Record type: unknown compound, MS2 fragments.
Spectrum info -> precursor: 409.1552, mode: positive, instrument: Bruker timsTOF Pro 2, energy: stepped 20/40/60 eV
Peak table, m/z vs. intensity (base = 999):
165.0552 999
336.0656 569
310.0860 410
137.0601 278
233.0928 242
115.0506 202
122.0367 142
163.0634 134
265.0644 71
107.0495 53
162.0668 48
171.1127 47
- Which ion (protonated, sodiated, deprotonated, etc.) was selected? [M+H]+
- Chemical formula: C18H24N4O5S
- Compound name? 3-tert-butyl-1-(2-{[5-(3,5-dimethoxyphenyl)-1,3,4-oxadiazol-2-yl]sulfanyl}propanoyl)urea
- Canonical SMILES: c1(-c2cc(OC)cc(OC)c2)nnc(SC(C)C(=O)NC(=O)NC(C)(C)C)o1
